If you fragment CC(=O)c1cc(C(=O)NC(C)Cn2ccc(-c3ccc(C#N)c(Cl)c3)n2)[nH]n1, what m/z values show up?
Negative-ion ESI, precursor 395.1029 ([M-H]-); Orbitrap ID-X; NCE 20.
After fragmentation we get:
1) 109.0406 : 3% C5H5N2O-
2) 192.0775 : 22% C9H10N3O2-
3) 202.0173 : 76% C10H5ClN3-
4) 395.1011 : 100% C19H16ClN6O2-
